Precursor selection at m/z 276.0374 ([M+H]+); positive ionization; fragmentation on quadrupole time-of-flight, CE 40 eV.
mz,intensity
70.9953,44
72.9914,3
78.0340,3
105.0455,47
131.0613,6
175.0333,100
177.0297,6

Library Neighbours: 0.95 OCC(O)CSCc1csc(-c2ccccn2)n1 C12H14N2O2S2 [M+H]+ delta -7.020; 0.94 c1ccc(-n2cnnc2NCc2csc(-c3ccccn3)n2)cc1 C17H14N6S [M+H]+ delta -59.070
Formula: C11H9N5S2
Smiles: c1ccc(-c2nc(CNc3nncs3)cs2)nc1
